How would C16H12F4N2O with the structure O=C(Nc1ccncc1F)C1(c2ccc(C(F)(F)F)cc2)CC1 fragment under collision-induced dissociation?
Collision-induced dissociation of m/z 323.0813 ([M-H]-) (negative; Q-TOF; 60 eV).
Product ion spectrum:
mz,intensity
111.0338,21
111.0378,100
119.0261,24
125.0394,52
133.0400,22
133.0423,11
133.0490,13
220.0565,8
221.0702,8
239.0501,8
249.0662,8
273.0641,9
Ion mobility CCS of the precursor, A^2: 171.0
